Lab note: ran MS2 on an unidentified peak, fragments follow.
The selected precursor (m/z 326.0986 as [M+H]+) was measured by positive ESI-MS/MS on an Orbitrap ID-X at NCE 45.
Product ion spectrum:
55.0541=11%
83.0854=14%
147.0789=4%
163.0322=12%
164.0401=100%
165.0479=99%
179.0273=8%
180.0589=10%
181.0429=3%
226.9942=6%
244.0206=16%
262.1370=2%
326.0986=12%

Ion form [M+H]+; neutral M computed as 326.0986 - 1.0073 = 325.0913.
Formula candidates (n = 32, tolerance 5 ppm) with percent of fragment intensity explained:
C13H21ClFNO3S -0.5 ppm, 91%
C11H15ClF3N5O -1.2 ppm, 92%
C14H19N3O2S2 -1.7 ppm, 100%
C12H13F2N7S -2.5 ppm, 95%
C14H19N3O2S2 was retained as the molecular formula: -1.7 ppm, RDBE 7, best fragment agreement.
Explaining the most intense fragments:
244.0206 C8H10N3O2S2+, loss of C6H10
226.9942 C8H7N2O2S2+, loss of C6H13N
165.0479 C8H9N2S+, loss of C6H11NO2S
164.0401 C8H8N2S+, loss of C6H12NO2S
163.0322 C8H7N2S+, loss of C6H13NO2S
83.0854 C6H11+, loss of C8H9N3O2S2
55.0541 C4H7+, loss of C10H13N3O2S2
Substructures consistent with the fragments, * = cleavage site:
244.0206 *NS(=O)(=O)c1cc(-c2ccnn2C)cs1
226.9942 *S(=O)(=O)c1cc(-c2ccnn2C)cs1
165.0479 *c1cc(-c2ccnn2C)cs1
164.0401 *c1cc(-c2ccnn2C)cs1
The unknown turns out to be N-CYCLOHEXYL-4-(1-METHYL-1H-PYRAZOL-5-YL)THIOPHENE-2-SULFONAMIDE; its formula is C14H19N3O2S2 and its SMILES is C1CCCCC1NS(=O)(=O)c1cc(-c2ccnn2C)cs1.
